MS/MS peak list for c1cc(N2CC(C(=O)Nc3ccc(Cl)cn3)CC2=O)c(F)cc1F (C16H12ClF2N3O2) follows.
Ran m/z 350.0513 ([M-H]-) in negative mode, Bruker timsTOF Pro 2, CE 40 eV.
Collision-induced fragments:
127.0067:999 128.0312:71 129.0454:24 136.0204:454 138.0108:162 142.0289:21 145.0413:46 162.0360:618 163.0061:32 166.0067:751 172.0293:31 173.0363:188 176.0515:107 181.0173:286 182.0008:38 190.0312:274 202.0304:61 209.0130:998 221.0144:30
